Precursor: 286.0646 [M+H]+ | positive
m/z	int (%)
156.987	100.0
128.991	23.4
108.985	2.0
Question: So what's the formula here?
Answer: C13H13ClFNO3
Question: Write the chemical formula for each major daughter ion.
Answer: 156.987 C7H3ClFO+, 128.991 C6H3ClF+
Question: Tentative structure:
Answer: O=C(O)C1CCCN(C(=O)c2cccc(F)c2Cl)C1
Question: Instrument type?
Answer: Bruker timsTOF Pro 2
Question: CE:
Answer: 40 eV
Question: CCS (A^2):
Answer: 154.1
